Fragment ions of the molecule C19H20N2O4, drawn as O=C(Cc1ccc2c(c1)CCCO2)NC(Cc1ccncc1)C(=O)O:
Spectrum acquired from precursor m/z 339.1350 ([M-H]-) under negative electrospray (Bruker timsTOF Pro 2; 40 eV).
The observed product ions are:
72.009 (8, C2H2NO2-), 78.036 (4, C5H4N-), 92.051 (18, C6H6N-), 104.051 (69, C7H6N-), 148.041 (100, C8H6NO2-), 165.067 (31, C8H9N2O2-)
CCS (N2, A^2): 179.9
